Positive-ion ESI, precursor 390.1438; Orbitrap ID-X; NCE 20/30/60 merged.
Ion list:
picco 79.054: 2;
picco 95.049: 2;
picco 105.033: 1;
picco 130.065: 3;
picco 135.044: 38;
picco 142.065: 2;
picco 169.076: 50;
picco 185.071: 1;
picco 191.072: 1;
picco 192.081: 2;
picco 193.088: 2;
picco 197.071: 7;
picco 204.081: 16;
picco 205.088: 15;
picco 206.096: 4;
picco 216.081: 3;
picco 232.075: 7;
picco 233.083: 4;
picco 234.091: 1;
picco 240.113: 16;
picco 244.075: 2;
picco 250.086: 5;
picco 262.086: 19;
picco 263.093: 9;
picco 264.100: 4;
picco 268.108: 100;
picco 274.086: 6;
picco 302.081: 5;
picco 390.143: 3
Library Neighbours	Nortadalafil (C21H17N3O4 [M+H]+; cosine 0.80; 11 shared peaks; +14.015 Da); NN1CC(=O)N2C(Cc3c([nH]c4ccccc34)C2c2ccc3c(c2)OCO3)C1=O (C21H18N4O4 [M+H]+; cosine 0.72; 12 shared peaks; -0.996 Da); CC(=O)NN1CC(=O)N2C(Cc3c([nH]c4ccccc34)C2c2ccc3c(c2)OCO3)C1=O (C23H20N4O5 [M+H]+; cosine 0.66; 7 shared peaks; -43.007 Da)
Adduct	[M+H]+
Formula	C22H19N3O4
Precursor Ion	C22H20N3O4+
Fragments	268.108 C15H14N3O2+, 169.076 C11H9N2+, 135.044 C8H7O2+
Class	Pyridoindoles
Groups	lactam, benzene ring, indole, piperazine
Name	Tadalafil
Smiles	c12[nH]c3ccccc3c1CC1C(=O)N(C)CC(=O)N1C2c1ccc2c(c1)OCO2
